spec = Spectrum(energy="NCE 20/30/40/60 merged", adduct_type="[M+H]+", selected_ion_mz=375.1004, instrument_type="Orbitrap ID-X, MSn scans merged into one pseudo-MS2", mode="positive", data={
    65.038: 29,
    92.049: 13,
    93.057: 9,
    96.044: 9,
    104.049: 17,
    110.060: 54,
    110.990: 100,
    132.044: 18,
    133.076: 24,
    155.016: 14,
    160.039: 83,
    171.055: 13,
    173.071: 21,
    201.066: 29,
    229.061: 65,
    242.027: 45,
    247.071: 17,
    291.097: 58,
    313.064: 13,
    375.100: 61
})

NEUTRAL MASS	374.0936
FRAGMENTS	291.097 C14H15N2O5+, 229.061 C12H9N2O3+, 160.039 C9H6NO2+, 110.990 C5H3OS+, 110.060 C6H8NO+
FORMULA	C18H18N2O5S
RDBE	11
SMILES	s1cccc1C(=O)C1=C(O)C(=O)N(CCOCCO)C1c1ccccn1
